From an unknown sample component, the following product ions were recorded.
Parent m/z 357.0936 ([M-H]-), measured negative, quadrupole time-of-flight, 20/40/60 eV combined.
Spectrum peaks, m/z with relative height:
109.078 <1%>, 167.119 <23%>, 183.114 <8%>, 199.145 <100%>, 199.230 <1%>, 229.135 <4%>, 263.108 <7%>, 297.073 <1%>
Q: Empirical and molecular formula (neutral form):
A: C12H20F2N2O6S
Q: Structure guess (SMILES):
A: COC(C)(C(=O)O)C(=O)NCC1CCN(S(=O)(=O)C(F)F)CC1
